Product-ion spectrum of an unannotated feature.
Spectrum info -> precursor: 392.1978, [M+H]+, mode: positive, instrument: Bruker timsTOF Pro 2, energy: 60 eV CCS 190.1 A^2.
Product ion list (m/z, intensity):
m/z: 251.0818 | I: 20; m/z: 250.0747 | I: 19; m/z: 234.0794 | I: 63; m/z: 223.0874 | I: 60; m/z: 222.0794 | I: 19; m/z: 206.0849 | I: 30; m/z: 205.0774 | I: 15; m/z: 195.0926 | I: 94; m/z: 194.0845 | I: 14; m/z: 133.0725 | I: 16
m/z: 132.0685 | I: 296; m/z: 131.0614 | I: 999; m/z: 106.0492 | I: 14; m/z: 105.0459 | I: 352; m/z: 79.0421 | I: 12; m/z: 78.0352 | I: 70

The [M+H]+ assignment implies a neutral mass of 392.1978 - 1.0073 = 391.1905 Da.
Elemental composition C23H25N3O3 (+2.4 ppm, RDBE 13), picked from 78 formulas within 10 ppm.
Major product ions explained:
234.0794 C15H10N2O+, loss of C8H16NO2
223.0874 C14H11N2O+, loss of C9H15NO2
195.0926 C13H11N2+, loss of C10H15NO3
131.0614 C8H7N2+, loss of C15H19NO3
78.0352 C5H4N+, loss of C18H22N2O3
Name: N-cyclopropyl-3-({imidazo[1,2-a]pyridin-2-yl}methoxy)-N-[(oxolan-3-yl)methyl]benzamide; Formula: C23H25N3O3; SMILES: O=C(c1cccc(OCc2cn3ccccc3n2)c1)N(CC1CCOC1)C1CC1
